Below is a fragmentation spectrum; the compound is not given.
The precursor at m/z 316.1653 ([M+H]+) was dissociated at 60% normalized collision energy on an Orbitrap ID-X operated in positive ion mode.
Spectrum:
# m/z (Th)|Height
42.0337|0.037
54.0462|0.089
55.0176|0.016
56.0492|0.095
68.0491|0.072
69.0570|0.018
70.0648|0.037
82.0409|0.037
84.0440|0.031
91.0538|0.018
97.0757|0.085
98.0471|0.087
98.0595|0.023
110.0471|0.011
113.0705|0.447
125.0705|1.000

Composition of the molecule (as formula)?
C17H21N3O3
What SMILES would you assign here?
COc1nn(C)cc1CNC(=O)C1(c2ccccc2)CC(O)C1
